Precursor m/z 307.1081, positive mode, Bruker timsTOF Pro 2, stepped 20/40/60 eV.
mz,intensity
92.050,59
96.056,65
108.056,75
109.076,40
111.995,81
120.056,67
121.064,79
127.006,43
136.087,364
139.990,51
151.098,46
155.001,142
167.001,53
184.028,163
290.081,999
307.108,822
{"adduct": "[M+H]+", "neutral_mass": "306.0996", "precursor_ion": "C13H16ClN6O+", "fragments": "290.081 C13H13ClN5O+, 184.028 C7H7ClN3O+, 136.087 C7H10N3+", "formula": "C13H15ClN6O", "rdbe": "9", "smiles": "NC(=O)c1cnc(N2CCCC(c3nnc[nH]3)C2)c(Cl)c1"}
